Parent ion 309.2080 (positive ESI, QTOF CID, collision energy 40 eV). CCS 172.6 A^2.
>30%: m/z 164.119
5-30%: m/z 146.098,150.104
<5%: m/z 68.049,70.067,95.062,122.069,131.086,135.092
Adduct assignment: [M+H]+
Monoisotopic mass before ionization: 308.2001
Neutral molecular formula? C19H24N4
Precursor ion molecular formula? C19H25N4+
Which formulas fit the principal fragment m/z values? 164.119 C9H14N3+; 150.104 C8H12N3+; 146.098 C10H12N+
Count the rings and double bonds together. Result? 10
What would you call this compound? N-{[2-(pyrrolidin-1-yl)pyrimidin-5-yl]methyl}-1,2,3,4-tetrahydronaphthalen-1-amine
Molecular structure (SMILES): c1ccc2c(c1)CCCC2NCc1cnc(N2CCCC2)nc1
